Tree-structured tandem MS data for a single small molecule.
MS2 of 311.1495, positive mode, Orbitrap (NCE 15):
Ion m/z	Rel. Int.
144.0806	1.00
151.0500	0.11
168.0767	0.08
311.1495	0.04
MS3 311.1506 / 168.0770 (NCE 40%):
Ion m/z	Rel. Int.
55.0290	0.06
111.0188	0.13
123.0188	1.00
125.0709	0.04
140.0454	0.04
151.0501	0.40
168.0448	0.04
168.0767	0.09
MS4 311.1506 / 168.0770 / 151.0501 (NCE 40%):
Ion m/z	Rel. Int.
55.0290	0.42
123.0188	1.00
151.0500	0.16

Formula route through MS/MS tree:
C17H19N4O2+, minus C10H9N gives C7H10N3O2+, minus H3N gives C7H7N2O2+
1. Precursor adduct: [M+H]+
2. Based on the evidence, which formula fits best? C17H18N4O2
3. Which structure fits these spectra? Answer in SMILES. Cc1cc2cc(CNC(=O)c3cnn4c3OCCC4)ccc2[nH]1
